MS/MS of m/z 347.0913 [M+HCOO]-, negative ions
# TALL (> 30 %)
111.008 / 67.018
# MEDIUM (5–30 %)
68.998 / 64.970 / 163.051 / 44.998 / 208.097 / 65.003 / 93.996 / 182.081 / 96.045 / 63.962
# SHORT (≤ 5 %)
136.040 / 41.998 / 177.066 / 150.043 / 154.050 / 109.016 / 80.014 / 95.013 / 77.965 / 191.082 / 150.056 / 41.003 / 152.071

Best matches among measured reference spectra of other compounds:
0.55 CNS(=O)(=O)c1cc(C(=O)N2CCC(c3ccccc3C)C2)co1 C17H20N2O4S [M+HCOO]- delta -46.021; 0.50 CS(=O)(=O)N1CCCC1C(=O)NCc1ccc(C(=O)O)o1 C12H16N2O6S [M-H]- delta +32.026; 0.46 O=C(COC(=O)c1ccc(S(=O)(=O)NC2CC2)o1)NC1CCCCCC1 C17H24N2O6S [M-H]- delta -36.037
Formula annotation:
C12H18N2O5S
Major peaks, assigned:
68.998 C3HO2-, 67.018 C4H3O-, 64.970 HO2S-
Is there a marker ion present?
41.998 = cyanate
Rings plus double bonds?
5
Please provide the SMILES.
CCC1COCCN1C(=O)c1coc(S(=O)(=O)NC)c1
MS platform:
Orbitrap ID-X
CE:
NCE 60%
